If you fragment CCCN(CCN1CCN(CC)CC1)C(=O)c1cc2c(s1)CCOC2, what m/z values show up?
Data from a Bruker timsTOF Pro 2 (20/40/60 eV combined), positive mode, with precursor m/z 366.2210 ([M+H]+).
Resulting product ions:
<peaks>
252.106;999 (C13H18NO2S+)
366.221;388 (C19H32N3O2S+)
222.095;337 (C12H16NOS+)
180.048;320 (C9H10NOS+)
137.006;194 (C7H5OS+)
210.059;117 (C10H12NO2S+)
167.016;76 (C8H7O2S+)
254.103;65
109.011;34 (C6H5S+)
224.092;23
182.045;20
</peaks>
Collision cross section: 195.0
